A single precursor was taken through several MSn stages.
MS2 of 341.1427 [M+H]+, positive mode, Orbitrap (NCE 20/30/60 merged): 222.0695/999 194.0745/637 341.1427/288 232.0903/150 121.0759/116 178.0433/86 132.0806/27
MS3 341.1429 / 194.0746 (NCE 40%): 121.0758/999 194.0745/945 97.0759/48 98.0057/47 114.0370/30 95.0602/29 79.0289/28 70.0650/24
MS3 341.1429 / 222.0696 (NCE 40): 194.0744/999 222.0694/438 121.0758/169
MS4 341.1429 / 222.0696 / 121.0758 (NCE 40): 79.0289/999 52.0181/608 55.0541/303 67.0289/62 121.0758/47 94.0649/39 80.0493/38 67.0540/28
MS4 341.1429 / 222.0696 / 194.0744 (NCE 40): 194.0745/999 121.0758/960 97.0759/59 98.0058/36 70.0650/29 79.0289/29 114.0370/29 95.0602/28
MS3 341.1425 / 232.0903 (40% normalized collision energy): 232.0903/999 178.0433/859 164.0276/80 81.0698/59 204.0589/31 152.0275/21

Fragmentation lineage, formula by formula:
C18H21N4OS+, minus C9H9NO gives C9H12N3S+
C18H21N4OS+, minus C8H9N gives C10H12N3OS+, minus CO gives C9H12N3S+
1. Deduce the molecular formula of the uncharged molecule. C18H20N4OS
2. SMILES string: O=C(CSc1cc(N2CCCC2)ncn1)N1CCc2ccccc21
